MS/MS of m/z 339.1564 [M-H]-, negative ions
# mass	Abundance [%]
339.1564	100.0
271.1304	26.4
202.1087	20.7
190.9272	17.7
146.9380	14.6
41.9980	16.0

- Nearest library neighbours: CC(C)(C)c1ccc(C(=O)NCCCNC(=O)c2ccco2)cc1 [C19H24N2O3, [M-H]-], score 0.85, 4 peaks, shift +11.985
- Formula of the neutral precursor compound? C17H20N6O2
- Report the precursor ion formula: C17H19N6O2-
- Which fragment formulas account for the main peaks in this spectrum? 271.1304 C13H15N6O-; 41.9980 CNO-
- Which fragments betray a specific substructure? 41.9980 = cyanate
- In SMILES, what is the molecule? Cc1cc(C)n(-c2cc(NCCNC(=O)c3ccco3)nc(C)n2)n1
- MS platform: Orbitrap ID-X
- Collision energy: NCE 20
